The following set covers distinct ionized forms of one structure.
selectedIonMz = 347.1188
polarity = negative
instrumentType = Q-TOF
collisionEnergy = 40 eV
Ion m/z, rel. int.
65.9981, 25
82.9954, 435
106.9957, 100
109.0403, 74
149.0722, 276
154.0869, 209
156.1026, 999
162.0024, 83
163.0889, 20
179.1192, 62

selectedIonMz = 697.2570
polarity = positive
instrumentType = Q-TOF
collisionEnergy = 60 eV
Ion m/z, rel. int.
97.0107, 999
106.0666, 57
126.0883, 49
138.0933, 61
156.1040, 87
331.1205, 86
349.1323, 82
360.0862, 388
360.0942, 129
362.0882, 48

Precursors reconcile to 348.1261 from 347.1188 as [M-H]-; 348.1249 from 697.2570 as [2M+H]+.
Formula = C16H20N4O3S
Fragments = from the [M-H]- precursor, 156.1026 C8H14NO2-, 154.0869 C8H12NO2-, 82.9954 C4H3S-
Name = 3-(1-{1-[(thiophen-2-yl)methyl]-1H-1,2,3-triazole-4-carbonyl}piperidin-3-yl)propanoic acid
Smiles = O=C(O)CCC1CCCN(C(=O)c2cn(Cc3cccs3)nn2)C1
